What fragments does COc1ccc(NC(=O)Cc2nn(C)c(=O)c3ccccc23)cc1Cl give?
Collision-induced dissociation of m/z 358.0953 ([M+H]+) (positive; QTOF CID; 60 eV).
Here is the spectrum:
over 30%: 146.061, 145.052, 155.061, 116.050
5 to 30%: 103.055, 91.054, 128.050, 117.057
Collision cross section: 184.7
